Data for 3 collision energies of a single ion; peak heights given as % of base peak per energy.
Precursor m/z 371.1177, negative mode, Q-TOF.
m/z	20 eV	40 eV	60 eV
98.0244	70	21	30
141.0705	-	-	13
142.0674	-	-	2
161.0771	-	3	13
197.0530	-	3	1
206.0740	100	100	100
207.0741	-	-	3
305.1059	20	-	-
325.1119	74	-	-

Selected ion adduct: [M+HCOO]-. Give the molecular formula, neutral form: C16H20ClFN2O2. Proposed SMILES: CC(=O)NCC(=O)NCC1(c2cccc(Cl)c2F)CCCC1.
